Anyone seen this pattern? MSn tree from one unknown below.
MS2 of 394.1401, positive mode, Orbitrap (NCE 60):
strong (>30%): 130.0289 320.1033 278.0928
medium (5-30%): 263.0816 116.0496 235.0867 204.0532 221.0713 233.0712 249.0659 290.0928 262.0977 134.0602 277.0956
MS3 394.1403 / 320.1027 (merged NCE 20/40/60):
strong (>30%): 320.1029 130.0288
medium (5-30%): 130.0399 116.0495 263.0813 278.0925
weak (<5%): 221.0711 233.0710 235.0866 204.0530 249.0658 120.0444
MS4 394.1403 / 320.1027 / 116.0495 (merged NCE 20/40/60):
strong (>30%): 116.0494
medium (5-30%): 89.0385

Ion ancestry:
C21H20N3O5+, minus C3H6O2 gives C18H14N3O3+, minus C10H8N2O3 gives C8H6N+
ADDUCT: [M+H]+
FORMULA: C21H19N3O5
SMILES: CCOC(=O)Cn1nc(-c2ccc3c(c2)N(C)C(=O)CO3)c2ccccc2c1=O
